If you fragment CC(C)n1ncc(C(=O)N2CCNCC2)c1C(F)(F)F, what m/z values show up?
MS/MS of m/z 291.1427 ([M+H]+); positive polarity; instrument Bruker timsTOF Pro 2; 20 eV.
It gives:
s >30%: 205.059, 271.138, 291.144. m 5-30%: 163.012. w <5%: 248.102.
